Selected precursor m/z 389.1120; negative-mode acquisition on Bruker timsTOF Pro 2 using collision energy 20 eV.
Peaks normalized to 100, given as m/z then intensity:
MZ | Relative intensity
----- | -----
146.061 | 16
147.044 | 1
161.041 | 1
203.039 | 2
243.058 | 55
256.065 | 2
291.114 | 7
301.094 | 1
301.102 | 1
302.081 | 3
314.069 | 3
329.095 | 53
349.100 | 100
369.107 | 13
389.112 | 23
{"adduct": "[M-H]-", "formula": "C20H17F3N2O3", "fragments": "369.107 C20H15F2N2O3-, 349.100 C20H14FN2O3-, 329.095 C20H13N2O3-, 302.081 C17H11F3NO-, 291.114 C18H15N2O2-, 146.061 C9H8NO-", "smiles": "c12ccccc1CC(C(=O)NCc1ccc(C#N)c(OC)c1)C(C(F)(F)F)O2"}
